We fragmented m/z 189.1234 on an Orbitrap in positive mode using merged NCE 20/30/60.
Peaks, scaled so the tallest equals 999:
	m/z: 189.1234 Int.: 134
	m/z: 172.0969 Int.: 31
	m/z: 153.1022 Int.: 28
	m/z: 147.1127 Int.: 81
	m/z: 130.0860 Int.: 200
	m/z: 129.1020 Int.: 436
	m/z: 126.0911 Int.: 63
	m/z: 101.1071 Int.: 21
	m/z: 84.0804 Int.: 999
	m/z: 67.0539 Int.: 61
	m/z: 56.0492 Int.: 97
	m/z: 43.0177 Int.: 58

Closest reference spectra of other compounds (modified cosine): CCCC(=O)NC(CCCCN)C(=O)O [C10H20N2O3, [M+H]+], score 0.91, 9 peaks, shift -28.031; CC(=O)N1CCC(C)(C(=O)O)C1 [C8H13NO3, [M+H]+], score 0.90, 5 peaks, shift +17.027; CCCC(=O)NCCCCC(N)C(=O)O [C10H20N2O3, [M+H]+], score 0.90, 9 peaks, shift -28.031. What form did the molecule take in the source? [M+H]+. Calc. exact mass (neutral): 188.1161. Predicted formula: C8H16N2O3. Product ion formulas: 147.1127 C6H15N2O2+, 130.0860 C6H12NO2+, 129.1020 C6H13N2O+, 84.0804 C5H10N+, 56.0492 C3H6N+. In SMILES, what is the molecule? CC(=O)NC(CCCCN)C(=O)O.
